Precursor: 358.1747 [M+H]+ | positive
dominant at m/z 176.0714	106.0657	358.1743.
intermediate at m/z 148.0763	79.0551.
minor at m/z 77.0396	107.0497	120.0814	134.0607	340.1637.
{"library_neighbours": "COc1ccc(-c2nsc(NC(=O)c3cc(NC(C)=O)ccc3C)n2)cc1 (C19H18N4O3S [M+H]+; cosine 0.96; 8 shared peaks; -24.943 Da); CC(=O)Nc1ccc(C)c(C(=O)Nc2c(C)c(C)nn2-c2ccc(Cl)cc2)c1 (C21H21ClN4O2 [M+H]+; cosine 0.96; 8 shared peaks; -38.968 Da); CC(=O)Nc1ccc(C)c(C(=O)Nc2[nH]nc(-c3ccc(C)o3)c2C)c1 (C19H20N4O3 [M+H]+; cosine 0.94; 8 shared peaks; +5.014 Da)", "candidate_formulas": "C17H22F3N3O2 (+2.8 ppm), C15H33ClNO2PS (+4.5 ppm), C16H24FN3O5 (-7.2 ppm), C22H22F3N (-8.4 ppm); 53 CHNOPSFCl formulas within 10 ppm", "formula": "C17H22F3N3O2", "fragments": "176.0714 C10H10NO2+", "groups": "amide; tertiary amine; benzene ring; pyrrolidine; trifluoromethyl", "smiles": "CC(=O)Nc1ccc(C)c(C(=O)NCC2CCN(CC(F)(F)F)C2)c1", "name": "5-acetamido-2-methyl-N-{[1-(2,2,2-trifluoroethyl)pyrrolidin-3-yl]methyl}benzamide", "instrument": "Bruker timsTOF Pro 2", "collision_energy": "stepped 20/40/60 eV", "ccs": "180.3"}
